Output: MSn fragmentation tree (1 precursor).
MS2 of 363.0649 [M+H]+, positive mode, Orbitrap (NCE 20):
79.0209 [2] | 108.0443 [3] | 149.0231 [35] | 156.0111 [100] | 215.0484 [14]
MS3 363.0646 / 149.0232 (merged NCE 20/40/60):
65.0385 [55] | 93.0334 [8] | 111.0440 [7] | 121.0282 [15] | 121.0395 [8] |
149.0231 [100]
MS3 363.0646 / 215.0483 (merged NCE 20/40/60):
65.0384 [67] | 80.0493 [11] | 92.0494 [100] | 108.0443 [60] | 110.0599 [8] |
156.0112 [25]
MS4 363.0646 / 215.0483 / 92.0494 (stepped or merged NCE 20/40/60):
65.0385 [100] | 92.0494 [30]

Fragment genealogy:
C16H15N2O6S+, minus C8H10N2O3S gives C8H5O3+
C16H15N2O6S+, minus C8H4O3 gives C8H11N2O3S+, minus C2H5NO3S gives C6H6N+
FORMULA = C16H14N2O6S
SMILES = CC(=O)NS(=O)(=O)c1ccc(NC(=O)c2ccccc2C(=O)O)cc1
NAME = Phthalylsulfacetamide
